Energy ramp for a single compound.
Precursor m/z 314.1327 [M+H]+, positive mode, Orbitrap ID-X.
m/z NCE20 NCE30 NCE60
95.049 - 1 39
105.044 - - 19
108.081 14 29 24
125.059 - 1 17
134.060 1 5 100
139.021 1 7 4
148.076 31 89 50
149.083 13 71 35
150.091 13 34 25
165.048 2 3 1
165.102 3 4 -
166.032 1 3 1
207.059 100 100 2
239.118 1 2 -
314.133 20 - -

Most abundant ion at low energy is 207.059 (C10H11N2OS+); at high energy it is 134.060 (C8H8NO+).
Give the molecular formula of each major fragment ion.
207.059 C10H11N2OS+; 150.091 C9H12NO+; 149.083 C9H11NO+; 148.076 C9H10NO+; 134.060 C8H8NO+; 108.081 C7H10N+; 95.049 C6H7O+
Formula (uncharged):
C17H19N3OS
SMILES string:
COc1ccc(C(C)=NNC(=S)Nc2cccc(C)c2)cc1
